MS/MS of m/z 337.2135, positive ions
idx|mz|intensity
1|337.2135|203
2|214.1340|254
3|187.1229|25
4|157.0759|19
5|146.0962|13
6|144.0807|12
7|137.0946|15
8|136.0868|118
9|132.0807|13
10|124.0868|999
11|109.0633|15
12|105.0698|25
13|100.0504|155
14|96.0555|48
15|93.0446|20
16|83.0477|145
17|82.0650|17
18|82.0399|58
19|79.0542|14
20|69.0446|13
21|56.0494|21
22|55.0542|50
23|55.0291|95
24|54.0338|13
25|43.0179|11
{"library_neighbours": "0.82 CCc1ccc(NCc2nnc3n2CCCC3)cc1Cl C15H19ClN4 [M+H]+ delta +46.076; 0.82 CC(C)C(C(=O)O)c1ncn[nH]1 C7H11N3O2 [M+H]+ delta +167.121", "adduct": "[M+H]+", "formula": "C19H24N6", "groups": "benzene ring; pyrazole", "smiles": "Cc1ccc(C)c(-n2ncc(NCc3nnc4n3CCCC4)c2C)c1", "name": "1-(2,5-dimethylphenyl)-5-methyl-N-({5H,6H,7H,8H-[1,2,4]triazolo[4,3-a]pyridin-3-yl}methyl)-1H-pyrazol-4-amine", "instrument": "Orbitrap ID-X, MSn scans merged into one pseudo-MS2", "collision_energy": "NCE 20/30/40/60 merged"}
